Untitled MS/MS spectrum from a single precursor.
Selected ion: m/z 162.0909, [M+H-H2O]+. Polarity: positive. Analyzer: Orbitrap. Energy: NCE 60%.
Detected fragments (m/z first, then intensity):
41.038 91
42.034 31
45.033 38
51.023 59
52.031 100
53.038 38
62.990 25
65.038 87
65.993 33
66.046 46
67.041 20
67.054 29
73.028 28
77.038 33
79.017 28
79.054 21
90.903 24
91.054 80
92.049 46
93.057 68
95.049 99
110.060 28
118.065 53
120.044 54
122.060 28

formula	C10H13NO2
groups	carboxylic acid
smiles	c1(C)c(C(=O)O)cc(C)n1C1CC1
